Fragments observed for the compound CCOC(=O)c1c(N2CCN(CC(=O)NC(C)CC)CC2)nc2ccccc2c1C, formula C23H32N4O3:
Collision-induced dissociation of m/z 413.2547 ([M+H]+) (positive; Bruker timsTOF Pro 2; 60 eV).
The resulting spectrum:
n;mass/charge;Intensity
1;255.1131;5
2;237.1025;6
3;236.1186;7
4;229.0969;6
5;225.1023;5
6;211.0873;100
7;185.0718;8
8;183.0925;46
9;170.0611;6
10;156.0787;5
11;142.0660;13
12;115.0550;6
